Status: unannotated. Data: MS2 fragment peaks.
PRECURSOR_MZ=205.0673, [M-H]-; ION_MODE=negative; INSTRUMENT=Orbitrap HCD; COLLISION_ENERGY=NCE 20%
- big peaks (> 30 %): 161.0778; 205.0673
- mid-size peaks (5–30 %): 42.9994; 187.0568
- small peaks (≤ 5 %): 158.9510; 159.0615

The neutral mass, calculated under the [M-H]- assumption, is 205.0673 + 1.0073 = 206.0746 Da.
Allowing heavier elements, C10H11BO4 fits at -2.2 ppm (RDBE 6).
Reading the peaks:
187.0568 C10H8BO3-, loss of water (H2O)
161.0778 C9H10BO2-, loss of carbon dioxide (CO2)
42.9994 BO2-, loss of C10H10O2
Observed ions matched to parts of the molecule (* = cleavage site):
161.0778 *CCc1cccc2c1B(O)OC2
Annotation: O=C(O)CCc1cccc2c1B(O)OC2, C10H11BO4
Remember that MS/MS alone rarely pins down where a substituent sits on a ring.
